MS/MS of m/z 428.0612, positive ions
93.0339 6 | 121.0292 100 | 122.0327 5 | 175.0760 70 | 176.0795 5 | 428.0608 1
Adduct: [M+H]+
Formula: C20H18BrN3O3
Fragments: 175.0760 C11H11O2+, 121.0292 C7H5O2+, 93.0339 C6H5O+
Smiles: O=C(NCc1noc(-c2cccc(Br)c2)n1)c1ccc(OCC2CC2)cc1
Instrument: Bruker timsTOF Pro 2
Collision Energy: 20/40/60 eV combined
Ccs: 203.9
